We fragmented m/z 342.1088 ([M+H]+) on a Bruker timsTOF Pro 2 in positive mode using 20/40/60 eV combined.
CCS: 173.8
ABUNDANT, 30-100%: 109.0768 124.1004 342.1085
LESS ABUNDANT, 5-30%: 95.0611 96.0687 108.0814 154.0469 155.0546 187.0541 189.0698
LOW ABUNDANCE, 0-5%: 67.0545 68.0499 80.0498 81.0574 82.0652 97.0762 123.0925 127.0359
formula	C15H17F2N3O2S
smiles	Cc1c(S(=O)(=O)N2CCc3c(F)cc(F)cc32)c(C)nn1CC
